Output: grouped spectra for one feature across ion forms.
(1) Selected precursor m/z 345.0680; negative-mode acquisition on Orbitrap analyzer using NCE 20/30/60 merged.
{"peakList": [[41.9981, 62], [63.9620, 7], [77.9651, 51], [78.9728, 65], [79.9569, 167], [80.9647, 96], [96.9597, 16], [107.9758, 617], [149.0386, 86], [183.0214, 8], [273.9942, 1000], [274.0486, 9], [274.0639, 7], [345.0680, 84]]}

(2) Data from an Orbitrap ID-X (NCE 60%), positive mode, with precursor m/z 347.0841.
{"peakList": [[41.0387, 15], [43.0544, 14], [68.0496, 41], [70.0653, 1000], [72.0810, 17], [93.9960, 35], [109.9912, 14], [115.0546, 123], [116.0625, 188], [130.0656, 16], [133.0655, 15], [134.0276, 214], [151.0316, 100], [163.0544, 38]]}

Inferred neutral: 346.0753 from 345.0680 as [M-H]-, 346.0768 from 347.0841 as [M+H]+
FORMULA	C14H19ClN2O4S
FRAGMENTS	from the [M-H]- precursor, 273.9942 C10H9ClNO4S-; 149.0386 C4H9N2O2S-; 79.9569 O3S-; 78.9728 HNO2S-; 77.9651 NO2S-
SMILES	N1(S(=O)(=O)NCC(Cc2ccc(Cl)cc2)C(=O)O)CCCC1
